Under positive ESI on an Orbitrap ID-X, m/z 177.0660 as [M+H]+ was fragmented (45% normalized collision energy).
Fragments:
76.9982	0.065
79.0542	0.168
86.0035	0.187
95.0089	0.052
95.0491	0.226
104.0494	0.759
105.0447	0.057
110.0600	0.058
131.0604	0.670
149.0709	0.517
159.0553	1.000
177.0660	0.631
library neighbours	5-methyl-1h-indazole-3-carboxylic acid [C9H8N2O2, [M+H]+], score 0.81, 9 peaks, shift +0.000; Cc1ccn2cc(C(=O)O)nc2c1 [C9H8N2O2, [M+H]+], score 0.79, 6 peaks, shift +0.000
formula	C9H8N2O2
precursor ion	C9H9N2O2+
fragments	159.0553 C9H7N2O+, 149.0709 C8H9N2O+, 131.0604 C8H7N2+
smiles	Cc1ccn2cnc(C(=O)O)c2c1
